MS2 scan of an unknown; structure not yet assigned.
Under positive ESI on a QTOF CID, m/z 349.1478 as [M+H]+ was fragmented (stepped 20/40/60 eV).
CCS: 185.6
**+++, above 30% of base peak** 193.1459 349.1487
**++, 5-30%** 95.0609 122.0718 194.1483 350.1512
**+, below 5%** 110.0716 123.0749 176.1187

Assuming [M+H]+, what neutral mass results? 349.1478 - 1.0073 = 348.1405 Da.
73 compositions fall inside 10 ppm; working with C17H18F2N4O2 (+2.1 ppm; RDBE 10).
My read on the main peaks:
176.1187 C10H14N3+, loss of C7H5F2NO2
122.0718 C6H8N3+, loss of C11H11F2NO2
95.0609 C5H7N2+, loss of C12H12F2N2O2
Give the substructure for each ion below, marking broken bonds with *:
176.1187 *C1CCN(c2cc(C)ncn2)CC1
95.0609 *c1cc(C)ncn1
What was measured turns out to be Cc1cc(N2CCC(NC(=O)c3c(O)cc(F)cc3F)CC2)ncn1, i.e. C17H18F2N4O2.
